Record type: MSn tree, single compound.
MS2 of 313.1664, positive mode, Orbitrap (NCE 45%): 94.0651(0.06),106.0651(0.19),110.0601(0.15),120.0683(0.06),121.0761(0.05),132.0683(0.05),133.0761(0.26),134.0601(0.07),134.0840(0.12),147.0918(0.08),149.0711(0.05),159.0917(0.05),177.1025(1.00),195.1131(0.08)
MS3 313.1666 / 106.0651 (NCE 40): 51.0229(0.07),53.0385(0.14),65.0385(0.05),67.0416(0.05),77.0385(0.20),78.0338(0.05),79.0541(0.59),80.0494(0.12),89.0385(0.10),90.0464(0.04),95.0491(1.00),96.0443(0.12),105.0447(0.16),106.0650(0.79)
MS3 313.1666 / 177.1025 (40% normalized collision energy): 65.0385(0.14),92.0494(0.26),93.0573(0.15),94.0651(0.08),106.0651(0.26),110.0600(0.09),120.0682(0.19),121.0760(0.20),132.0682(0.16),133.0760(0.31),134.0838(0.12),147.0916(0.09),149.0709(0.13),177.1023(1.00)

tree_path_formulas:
C17H21N4O2+, minus C7H8N2O gives C10H13N2O+
Adduct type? [M+H]+
From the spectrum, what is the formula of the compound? C17H20N4O2
Tentative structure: C(=O)(NCc1cccc(N2CCOCC2)n1)c1cccc(C)n1
